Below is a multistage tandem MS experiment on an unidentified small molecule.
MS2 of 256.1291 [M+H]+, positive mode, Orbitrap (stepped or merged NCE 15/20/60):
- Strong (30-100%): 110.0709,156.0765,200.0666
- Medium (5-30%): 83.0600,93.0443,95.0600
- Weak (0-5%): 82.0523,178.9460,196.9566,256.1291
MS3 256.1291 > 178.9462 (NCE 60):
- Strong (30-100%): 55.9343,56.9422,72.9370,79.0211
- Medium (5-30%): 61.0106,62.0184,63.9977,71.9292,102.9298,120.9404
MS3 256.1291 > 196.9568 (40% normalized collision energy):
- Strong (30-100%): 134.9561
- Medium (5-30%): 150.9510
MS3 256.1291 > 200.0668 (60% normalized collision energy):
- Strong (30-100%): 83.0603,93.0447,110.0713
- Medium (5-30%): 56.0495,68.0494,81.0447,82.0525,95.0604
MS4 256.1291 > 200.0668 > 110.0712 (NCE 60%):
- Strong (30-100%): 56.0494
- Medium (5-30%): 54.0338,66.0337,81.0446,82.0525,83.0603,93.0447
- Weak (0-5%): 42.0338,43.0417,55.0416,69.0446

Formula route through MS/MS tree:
C11H18N3O4+ -(C4H8)-> C7H10N3O4+ -(C2H2O4)-> C5H8N3+
Formula	C11H17N3O4
Smiles	CC(C)(C)OC(=O)NC(Cc1cnc[nH]1)C(=O)O
Name	Boc-His-OH
